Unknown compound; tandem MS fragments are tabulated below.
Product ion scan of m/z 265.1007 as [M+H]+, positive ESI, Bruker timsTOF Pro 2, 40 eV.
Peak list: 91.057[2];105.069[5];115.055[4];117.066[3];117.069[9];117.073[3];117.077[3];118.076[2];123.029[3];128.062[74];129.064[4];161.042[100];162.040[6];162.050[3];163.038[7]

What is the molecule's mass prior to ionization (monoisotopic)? 264.0932. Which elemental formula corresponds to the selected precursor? C13H17N2O2S+. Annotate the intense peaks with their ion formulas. 161.042 C10H9S+. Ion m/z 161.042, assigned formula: C10H9S+. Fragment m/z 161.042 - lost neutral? C3H8N2O2. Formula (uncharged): C13H16N2O2S. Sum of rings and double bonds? 7. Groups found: alcohol; urea; benzene ring; thiophene. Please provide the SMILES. CC(NC(=O)NCCO)c1csc2ccccc12.
